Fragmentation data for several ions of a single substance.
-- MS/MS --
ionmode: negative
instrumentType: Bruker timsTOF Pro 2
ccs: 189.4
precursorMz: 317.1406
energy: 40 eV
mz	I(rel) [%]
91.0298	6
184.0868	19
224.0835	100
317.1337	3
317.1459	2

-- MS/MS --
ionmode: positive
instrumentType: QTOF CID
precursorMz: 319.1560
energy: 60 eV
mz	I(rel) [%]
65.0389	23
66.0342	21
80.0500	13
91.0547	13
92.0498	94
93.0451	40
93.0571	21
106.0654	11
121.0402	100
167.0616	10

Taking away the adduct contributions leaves 318.1479 from 317.1406 as [M-H]-, 318.1487 from 319.1560 as [M+H]+.
formula	C19H18N4O
fragments	from the [M+H]+ precursor, 121.0402 C6H5N2O+, 93.0571 C6H7N+, 93.0451 C5H5N2+, 92.0498 C6H6N+, 80.0500 C5H6N+
smiles	c1(NC(=O)c2ccc(NCc3ccccn3)nc2)ccc(C)cc1
